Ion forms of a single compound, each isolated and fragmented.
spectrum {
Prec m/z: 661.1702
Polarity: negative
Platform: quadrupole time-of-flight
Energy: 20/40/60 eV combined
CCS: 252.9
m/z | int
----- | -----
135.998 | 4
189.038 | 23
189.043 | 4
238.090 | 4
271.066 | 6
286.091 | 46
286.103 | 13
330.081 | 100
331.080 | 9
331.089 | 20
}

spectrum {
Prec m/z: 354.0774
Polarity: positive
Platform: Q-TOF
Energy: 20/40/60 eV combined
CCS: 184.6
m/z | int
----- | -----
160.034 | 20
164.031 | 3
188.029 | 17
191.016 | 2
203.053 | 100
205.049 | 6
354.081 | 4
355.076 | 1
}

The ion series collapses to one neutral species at 331.0887 from 661.1702 as [2M-H]-, 331.0882 from 354.0774 as [M+Na]+.
What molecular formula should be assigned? C17H17NO4S
Interpreted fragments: from the [M+Na]+ precursor, 203.053 C12H11OS+; 188.029 C11H8OS+; 160.034 C10H8S+
Which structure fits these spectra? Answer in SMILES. COc1ccc(-c2ccc(CNC(=O)C3(C(=O)O)CC3)s2)cc1
Compound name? 1-({[5-(4-methoxyphenyl)thiophen-2-yl]methyl}carbamoyl)cyclopropane-1-carboxylic acid
